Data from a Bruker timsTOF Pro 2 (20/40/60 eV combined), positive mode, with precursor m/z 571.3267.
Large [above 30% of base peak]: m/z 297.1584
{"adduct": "[2M+Na]+", "neutral_mass": "274.1681", "formula": "C16H22N2O2", "fragments": "297.1584 C16H22N2NaO2+", "rdbe": "7"}
